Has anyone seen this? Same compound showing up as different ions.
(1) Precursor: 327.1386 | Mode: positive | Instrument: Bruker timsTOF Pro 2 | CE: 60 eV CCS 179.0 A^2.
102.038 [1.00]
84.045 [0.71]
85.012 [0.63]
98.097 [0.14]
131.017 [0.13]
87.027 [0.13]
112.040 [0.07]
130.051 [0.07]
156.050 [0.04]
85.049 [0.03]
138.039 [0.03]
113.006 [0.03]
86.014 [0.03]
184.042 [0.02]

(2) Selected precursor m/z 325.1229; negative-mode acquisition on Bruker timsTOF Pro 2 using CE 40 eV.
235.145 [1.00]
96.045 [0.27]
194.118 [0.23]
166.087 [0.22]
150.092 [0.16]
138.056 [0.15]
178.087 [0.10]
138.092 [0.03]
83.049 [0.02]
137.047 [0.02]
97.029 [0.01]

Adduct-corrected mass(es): 326.1313 from 327.1386 as [M+H]+, 326.1302 from 325.1229 as [M-H]-.
Composition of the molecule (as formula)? C15H22N2O4S. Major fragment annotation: from the [M+H]+ precursor, 131.017 C5H7O2S+; 102.038 C4H8NS+; 98.097 C6H12N+; 85.012 C4H5S+; 84.045 C4H6NO+. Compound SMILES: O=C(NC1(C(=O)O)CCSC1)C1CC(=O)N(C2CCCC2)C1.
